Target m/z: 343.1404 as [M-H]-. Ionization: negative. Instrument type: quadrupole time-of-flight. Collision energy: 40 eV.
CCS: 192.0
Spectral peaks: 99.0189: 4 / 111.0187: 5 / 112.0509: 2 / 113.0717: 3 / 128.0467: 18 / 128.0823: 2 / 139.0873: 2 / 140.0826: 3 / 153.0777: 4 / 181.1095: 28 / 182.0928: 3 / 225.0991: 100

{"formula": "C17H20N4O4", "smiles": "O=C(NCCc1nc(=O)o[nH]1)C1CCCN1C(=O)Cc1ccccc1"}
